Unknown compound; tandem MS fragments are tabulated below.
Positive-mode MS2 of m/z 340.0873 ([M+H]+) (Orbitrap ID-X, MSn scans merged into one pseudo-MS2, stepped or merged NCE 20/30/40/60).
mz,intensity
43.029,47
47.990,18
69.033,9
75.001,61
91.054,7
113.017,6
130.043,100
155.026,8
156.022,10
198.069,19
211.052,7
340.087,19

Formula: C15H18ClN3O2S
Smiles: C(COc1ccc(Cl)cc1C)CC(=O)Nc1nnc(CC)s1
Name: 4-(4-chloro-2-methylphenoxy)-N-(5-ethyl-1,3,4-thiadiazol-2-yl)butanamide
